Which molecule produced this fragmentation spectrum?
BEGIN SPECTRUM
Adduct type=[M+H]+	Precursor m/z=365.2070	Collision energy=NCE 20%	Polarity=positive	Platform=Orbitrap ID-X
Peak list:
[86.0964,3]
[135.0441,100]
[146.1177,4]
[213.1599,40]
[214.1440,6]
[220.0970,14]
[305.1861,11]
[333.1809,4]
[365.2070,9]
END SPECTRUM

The [M+H]+ assignment implies a neutral mass of 365.2070 - 1.0073 = 364.1997 Da.
22 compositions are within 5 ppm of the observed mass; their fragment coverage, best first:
C19H28N2O5 -0.3 ppm, 100%
C17H30F2N2O2S +0.3 ppm, 45%
C14H29ClN6O3 +2.1 ppm, 37%
C12H28N8O3S -2.2 ppm, 35%
C13H29N6O4P +2.6 ppm, 35%
Assigned: C19H28N2O5; ppm error -0.3; rings + double bonds 7.
Interpreting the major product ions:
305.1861 C17H25N2O3+, loss of C2H4O2
220.0970 C12H14NO3+, loss of C7H15NO2
214.1440 C11H20NO3+, loss of C8H9NO2
213.1599 C11H21N2O2+, loss of C8H8O3
135.0441 C8H7O2+, loss of C11H22N2O3; methylenedioxybenzyl or methoxybenzoyl
Explained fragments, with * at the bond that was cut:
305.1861 *C(CC(C)C)NC(=O)CCCNC(=O)c1ccc(OC)cc1
220.0970 *C(=O)CCCNC(=O)c1ccc(OC)cc1
214.1440 *CCCC(=O)NC(CC(C)C)C(=O)OC
135.0441 *C(=O)c1ccc(OC)cc1
Spectrum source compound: COC(=O)C(CC(C)C)NC(=O)CCCNC(=O)c1ccc(OC)cc1, C19H28N2O5.
